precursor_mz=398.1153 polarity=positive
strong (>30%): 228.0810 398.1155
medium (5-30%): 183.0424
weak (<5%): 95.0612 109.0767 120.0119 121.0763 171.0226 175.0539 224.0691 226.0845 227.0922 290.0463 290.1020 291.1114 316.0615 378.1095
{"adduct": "[M+H]+", "formula": "C18H18F3N3O2S", "groups": "sulfone; tertiary amine; benzene ring; pyrazole; trifluoromethyl; alkyne", "smiles": "Cn1cc(C2CS(=O)(=O)CCN2CC#Cc2ccc(C(F)(F)F)cc2)cn1", "instrument": "Bruker timsTOF Pro 2", "collision_energy": "20 eV", "ccs": "199.6"}
